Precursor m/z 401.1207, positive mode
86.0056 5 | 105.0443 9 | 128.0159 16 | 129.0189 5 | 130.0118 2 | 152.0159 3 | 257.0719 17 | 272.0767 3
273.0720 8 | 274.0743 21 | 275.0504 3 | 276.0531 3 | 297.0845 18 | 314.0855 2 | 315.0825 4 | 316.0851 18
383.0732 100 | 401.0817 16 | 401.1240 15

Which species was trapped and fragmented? [M+H]+. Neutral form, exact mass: 400.1147. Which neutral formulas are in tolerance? C9H17F5N6O6 (+1.1 ppm), C26H13FN4 (+2.5 ppm), C20H15F3N4O2 (-3.2 ppm), C11H22F5N4O2PS (+3.2 ppm); 93 CHNOPSFCl formulas within 5 ppm. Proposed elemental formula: C20H15F3N4O2. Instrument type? Orbitrap ID-X. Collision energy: NCE 20%.
